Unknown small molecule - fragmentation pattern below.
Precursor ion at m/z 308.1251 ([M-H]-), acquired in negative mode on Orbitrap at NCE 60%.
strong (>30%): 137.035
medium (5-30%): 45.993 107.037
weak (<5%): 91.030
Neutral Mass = 309.1325
Formula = C14H19N3O5
Rdbe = 7
Smiles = O=C(CCN1CC(O)CC1CO)Nc1ccccc1[N+](=O)[O-]
